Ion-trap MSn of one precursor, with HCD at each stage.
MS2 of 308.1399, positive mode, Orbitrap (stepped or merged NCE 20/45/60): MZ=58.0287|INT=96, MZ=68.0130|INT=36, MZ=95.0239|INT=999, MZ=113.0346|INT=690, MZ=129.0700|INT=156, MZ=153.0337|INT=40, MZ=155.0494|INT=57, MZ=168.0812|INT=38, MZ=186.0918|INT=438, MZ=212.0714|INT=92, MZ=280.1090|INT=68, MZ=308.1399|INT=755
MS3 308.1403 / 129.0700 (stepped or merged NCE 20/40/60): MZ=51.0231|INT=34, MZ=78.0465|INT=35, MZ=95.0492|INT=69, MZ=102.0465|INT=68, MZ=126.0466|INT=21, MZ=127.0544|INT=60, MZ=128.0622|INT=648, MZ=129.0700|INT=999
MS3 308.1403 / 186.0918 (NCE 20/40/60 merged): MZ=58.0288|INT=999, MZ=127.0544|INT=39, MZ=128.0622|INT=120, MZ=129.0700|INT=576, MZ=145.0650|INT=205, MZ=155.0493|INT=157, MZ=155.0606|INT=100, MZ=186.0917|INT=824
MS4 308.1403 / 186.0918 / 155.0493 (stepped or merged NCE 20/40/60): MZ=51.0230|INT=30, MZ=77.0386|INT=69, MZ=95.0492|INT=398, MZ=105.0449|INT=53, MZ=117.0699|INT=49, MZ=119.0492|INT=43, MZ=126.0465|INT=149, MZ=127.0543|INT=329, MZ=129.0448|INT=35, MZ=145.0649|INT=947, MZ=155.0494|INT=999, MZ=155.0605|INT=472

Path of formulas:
C18H18N3O2+, minus C8H9N3O2 gives C10H9+
C18H18N3O2+, minus C6H6N2O gives C12H12NO+, minus CH5N gives C11H7O+
Adduct: [M+H]+
Formula: C18H17N3O2
Name: Orteronel
Smiles: CNC(=O)c1ccc2cc(C3(O)CCn4cncc43)ccc2c1
